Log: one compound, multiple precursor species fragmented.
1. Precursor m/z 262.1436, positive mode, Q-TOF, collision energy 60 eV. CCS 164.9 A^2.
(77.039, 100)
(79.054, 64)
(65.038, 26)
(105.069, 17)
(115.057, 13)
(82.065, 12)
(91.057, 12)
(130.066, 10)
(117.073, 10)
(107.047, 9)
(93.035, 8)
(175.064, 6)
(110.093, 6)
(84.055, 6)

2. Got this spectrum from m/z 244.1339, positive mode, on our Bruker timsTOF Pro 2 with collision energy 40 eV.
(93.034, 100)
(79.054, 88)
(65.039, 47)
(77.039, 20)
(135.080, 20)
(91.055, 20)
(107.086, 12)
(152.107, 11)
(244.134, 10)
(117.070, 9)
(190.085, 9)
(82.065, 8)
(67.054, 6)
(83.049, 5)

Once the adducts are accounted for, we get 261.1363 from 262.1436 as [M+H]+, 261.1372 from 244.1339 as [M+H-H2O]+.
Question: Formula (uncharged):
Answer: C15H19NO3
Question: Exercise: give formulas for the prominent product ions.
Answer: from the [M+H]+ precursor, 105.069 C8H9+; 82.065 C5H8N+; 79.054 C6H7+; 77.039 C6H5+; 65.038 C5H5+
Question: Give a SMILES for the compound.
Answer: C12CCC(C1)C1C(C(=O)NC3CC4(C(=O)O)CC34)C21
